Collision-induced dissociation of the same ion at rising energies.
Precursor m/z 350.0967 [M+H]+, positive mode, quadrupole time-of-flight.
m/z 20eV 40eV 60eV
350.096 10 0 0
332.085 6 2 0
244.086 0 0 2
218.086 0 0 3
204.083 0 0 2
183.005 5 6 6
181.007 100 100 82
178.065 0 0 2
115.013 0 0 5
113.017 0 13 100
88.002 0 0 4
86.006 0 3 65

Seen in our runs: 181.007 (C7H5N2O2S+) tops the low-energy scan, 113.017 (C4H5N2S+) tops the high-energy scan.
Question: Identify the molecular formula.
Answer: C19H15N3O2S
Question: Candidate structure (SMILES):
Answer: c1ccccc1-c1ccccc1NC(=O)c1cnc2n(c1=O)CCS2
